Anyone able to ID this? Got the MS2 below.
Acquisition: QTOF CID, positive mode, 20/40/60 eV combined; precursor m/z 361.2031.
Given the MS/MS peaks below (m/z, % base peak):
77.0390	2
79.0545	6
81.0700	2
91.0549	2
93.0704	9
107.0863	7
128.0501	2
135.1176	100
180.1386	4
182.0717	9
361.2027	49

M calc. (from [M+H]+): 361.2031 - 1.0073 = 360.1958 Da
Candidate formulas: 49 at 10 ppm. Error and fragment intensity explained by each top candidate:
C19H25FN4O2 -0.9 ppm, 100%
C22H24N4O +2.3 ppm, 100%
C20H29N2O2P -2.3 ppm, 100%
C21H29ClN2O -2.8 ppm, 100%
C15H21FN10 +6.5 ppm, 100%
Fragment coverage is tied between C22H24N4O and C15H21FN10; the assignment is C22H24N4O (+2.3 ppm, RDBE 13).
The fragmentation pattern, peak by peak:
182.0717 C11H8N3+, loss of C11H17NO
180.1386 C11H18NO+, loss of C11H7N3
135.1176 C10H15+, loss of C12H10N4O
107.0863 C8H11+, loss of C14H14N4O
93.0704 C7H9+, loss of C15H16N4O
79.0545 C6H7+, loss of C16H18N4O
Suggested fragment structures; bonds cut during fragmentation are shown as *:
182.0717 *Cc1nc(-c2cccc(C#N)c2)c[nH]1
180.1386 *NC(=O)C12CC3CC(CC(C3)C1)C2
135.1176 *C12CC3CC(CC(C3)C1)C2
79.0545 *c1cccc(*)c1
Candidate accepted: N#Cc1cccc(-c2c[nH]c(CNC(=O)C34CC5CC(CC(C5)C3)C4)n2)c1, C22H24N4O.
Closely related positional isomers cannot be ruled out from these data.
